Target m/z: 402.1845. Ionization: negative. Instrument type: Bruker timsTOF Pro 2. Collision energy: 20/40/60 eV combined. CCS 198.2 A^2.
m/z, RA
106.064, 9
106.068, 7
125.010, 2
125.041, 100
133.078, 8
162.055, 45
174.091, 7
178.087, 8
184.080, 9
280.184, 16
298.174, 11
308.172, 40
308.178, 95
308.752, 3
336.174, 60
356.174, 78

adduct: [M+HCOO]-
neutral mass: 357.1853
precursor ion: C21H25FN3O4-
fragments: 298.174 C18H21FN3-; 162.055 C9H8NO2-; 125.041 C7H6FO-
formula: C20H24FN3O2
rdbe: 10
groups: amide; tertiary amine; benzene ring; pyridine; piperidine; aryl fluoride
smiles: c1(CN2CCC(NC(=O)COc3cc(C)ccc3F)CC2)ccncc1
